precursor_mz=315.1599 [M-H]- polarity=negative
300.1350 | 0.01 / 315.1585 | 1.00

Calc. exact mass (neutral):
316.1675
Assigned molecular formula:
C19H24O4
What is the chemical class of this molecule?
Dibenzylbutane lignans
Which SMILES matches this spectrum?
COc1cc(CC(C)C(C)Cc2ccc(O)c(O)c2)ccc1O
Instrument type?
Orbitrap ID-X
Energy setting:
NCE 20
